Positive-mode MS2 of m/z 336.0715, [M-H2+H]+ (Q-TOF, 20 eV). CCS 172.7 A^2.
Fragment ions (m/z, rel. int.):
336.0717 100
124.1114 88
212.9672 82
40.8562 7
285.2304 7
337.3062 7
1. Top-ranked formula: C15H20BrN3O
2. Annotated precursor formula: C15H19BrN3O+
3. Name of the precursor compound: rac-(3aR,7aS)-N-[(3-bromopyridin-2-yl)methyl]-octahydro-1H-indole-3a-carboxamide
4. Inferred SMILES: O=C(NCc1ncccc1Br)C12CCCCC1NCC2
